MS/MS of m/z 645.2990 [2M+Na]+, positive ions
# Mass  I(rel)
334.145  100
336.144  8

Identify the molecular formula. C16H25NO3S
Interpreted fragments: 334.145 C16H25NNaO3S+
Instrument: Bruker timsTOF Pro 2
Collision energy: 20 eV
CCS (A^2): 262.9
